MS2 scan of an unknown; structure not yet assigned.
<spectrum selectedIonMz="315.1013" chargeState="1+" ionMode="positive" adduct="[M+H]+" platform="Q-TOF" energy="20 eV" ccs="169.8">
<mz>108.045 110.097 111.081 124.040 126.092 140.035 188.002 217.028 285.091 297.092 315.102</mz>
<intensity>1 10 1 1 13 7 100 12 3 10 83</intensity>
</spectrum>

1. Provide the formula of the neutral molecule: C13H18N2O5S
2. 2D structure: Cn1cc(S(=O)(=O)N2CCC3(CCOC3)C2)cc1C(=O)O
